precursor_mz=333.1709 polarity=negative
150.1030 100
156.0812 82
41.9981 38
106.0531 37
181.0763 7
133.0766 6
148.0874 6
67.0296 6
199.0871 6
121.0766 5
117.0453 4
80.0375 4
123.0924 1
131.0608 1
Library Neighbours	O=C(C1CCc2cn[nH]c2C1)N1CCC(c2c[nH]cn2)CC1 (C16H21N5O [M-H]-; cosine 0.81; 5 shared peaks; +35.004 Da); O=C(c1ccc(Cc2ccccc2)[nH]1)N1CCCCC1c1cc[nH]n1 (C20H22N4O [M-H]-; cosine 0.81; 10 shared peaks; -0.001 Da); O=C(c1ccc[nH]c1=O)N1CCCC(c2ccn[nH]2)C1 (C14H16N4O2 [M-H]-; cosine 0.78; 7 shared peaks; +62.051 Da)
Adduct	[M-H]-
Neutral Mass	334.1794
Formula	C20H22N4O
Smiles	C(=O)(c1ccc(Cc2ccccc2)[nH]1)N1CCCCC1c1ncc[nH]1
Instrument	Orbitrap ID-X
Collision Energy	60% (normalized)
